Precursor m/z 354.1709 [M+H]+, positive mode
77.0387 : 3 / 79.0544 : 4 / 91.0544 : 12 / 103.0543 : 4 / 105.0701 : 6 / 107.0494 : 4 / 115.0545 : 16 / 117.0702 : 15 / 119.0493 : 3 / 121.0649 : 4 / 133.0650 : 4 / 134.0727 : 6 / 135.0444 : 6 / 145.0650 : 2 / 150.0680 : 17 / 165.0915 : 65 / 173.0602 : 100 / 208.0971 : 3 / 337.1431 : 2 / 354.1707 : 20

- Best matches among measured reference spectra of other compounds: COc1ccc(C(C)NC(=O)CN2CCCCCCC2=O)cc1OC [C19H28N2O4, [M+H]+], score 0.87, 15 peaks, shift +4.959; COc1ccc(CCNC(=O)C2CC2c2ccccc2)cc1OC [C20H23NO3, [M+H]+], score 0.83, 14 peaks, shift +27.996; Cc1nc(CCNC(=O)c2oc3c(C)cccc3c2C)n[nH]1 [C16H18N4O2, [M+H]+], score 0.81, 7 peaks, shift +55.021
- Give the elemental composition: C21H23NO4
- Formula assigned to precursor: C21H24NO4+
- Fragmentation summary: 173.0602 C11H9O2+; 165.0915 C10H13O2+; 150.0680 C9H10O2+; 117.0702 C9H9+; 115.0545 C9H7+
- Canonical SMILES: COc1ccc(CCNC(=O)c2oc3ccc(C)cc3c2C)cc1OC
- Proposed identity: N-[2-(3,4-dimethoxyphenyl)ethyl]-3,5-dimethyl-1-benzofuran-2-carboxamide
- MS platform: Bruker timsTOF Pro 2
- Which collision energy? 20/40/60 eV combined
- Collision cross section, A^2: 186.3
